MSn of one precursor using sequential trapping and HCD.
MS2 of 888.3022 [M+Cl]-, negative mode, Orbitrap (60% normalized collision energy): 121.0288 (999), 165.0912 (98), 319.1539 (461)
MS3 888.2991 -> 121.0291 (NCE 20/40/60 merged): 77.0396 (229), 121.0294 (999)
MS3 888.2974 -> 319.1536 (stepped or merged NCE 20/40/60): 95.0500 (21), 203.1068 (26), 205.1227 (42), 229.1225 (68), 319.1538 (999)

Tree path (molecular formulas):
C47H51ClNO14- -(C40H46ClNO12)-> C7H5O2-
C47H51ClNO14- -(C29H28ClNO9)-> C18H23O5-
Q: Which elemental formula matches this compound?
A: C47H51NO14
Q: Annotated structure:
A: CC(=O)OC1C(=O)C2(C)C(O)CC3OCC3(OC(C)=O)C2C(OC(=O)c2ccccc2)C2(O)CC(OC(=O)C(O)C(NC(=O)c3ccccc3)c3ccccc3)C(C)=C1C2(C)C
